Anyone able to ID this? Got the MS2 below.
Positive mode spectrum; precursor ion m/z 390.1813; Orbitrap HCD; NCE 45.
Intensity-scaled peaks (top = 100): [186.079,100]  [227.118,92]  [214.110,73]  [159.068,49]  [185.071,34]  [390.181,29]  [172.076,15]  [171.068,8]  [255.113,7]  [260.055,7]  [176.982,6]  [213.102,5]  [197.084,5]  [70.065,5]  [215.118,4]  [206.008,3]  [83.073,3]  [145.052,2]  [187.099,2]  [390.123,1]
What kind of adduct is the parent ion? [M+H]+. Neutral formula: C23H23N3O3. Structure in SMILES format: CC(=O)c1ccc(NC(=O)COc2cccc3ccc(N4CCCC4)nc23)cc1.
